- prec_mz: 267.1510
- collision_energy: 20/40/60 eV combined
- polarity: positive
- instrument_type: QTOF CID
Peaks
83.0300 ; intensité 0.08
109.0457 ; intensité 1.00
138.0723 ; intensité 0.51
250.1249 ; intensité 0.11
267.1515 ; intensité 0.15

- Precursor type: [M+H]+
- Neutral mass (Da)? 266.1431
- Any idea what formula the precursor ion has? C14H20FN2O2+
- What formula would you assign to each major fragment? 250.1249 C14H17FNO2+; 138.0723 C8H9FN+; 109.0457 C7H6F+
- Propose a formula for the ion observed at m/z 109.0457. C7H6F+
- Neutral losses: H3N (ammonia) to 250.1249
- Do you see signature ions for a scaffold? 109.0457 = fluorobenzyl
- Anyone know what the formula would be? C14H19FN2O2
- Ring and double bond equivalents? 6
- Which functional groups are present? amide, secondary amine, benzene ring, aryl fluoride
- Any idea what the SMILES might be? NC(=O)C1(CNCc2cccc(F)c2)CCOCC1
